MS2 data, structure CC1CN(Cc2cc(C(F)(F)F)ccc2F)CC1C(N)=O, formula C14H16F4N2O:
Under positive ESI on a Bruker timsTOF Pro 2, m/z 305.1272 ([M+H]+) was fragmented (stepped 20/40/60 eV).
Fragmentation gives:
strong (>30%): 177.0331 288.1014 305.1281
medium (5-30%): 127.0360 260.1066
weak (<5%): 82.0661 83.0500 127.0873 137.0204 157.0267
CCS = 164.7
